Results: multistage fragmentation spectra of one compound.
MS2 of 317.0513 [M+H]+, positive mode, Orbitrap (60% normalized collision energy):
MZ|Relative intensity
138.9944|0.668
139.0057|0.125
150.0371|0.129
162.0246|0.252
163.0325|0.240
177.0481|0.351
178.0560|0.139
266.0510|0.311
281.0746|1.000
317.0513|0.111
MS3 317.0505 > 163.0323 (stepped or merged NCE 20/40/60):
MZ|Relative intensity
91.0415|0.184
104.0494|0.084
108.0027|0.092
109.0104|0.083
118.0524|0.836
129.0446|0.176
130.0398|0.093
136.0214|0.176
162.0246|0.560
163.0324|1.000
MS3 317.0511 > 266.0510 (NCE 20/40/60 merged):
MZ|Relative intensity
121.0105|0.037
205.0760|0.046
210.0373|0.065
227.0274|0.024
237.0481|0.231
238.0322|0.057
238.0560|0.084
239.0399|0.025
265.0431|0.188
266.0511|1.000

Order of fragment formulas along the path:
C16H14ClN2OS+ -(C8H7ClO)-> C8H7N2S+
C16H14ClN2OS+ -(CH4Cl)-> C15H10N2OS+
formula: C16H13ClN2OS
smiles: Cc1cc(C)c2c(N)c(C(=O)c3cccc(Cl)c3)sc2n1
name: (3-amino-4,6-dimethylthieno[2,3-b]pyridin-2-yl)(3-chlorophenyl)methanone
